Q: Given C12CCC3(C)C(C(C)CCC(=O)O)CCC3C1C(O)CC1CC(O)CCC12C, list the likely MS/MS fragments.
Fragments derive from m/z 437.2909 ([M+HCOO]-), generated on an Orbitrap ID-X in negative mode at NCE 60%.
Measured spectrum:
44.998(508),
373.274(45),
391.284(999),
409.295(24)
